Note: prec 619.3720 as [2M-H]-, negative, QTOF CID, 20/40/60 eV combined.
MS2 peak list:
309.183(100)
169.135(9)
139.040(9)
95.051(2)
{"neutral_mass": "310.1893", "formula": "C16H26N2O4", "smiles": "CC(C)(C)C(=O)N1CCN(C(=O)CC2(CC(=O)O)CC2)CC1"}
